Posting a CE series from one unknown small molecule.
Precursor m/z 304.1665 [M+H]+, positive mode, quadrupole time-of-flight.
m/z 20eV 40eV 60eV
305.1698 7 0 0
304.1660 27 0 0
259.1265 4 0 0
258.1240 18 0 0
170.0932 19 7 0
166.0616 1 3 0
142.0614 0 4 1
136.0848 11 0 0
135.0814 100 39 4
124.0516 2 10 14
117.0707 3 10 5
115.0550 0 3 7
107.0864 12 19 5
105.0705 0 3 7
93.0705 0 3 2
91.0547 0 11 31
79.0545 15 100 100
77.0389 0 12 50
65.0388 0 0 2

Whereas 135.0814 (C9H11O+) is the most intense fragment under gentle conditions, 79.0545 (C6H7+) prevails under harsh ones.
Fragments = 258.1240 C14H16N3O2+; 170.0932 C7H12N3O2+; 135.0814 C9H11O+; 124.0516 C5H6N3O+; 117.0707 C9H9+; 107.0864 C8H11+; 91.0547 C7H7+; 79.0545 C6H7+
Formula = C16H21N3O3
Smiles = CCOC(=O)c1cn(C)nc1NC(=O)C1C2C3CCC(C3)C12
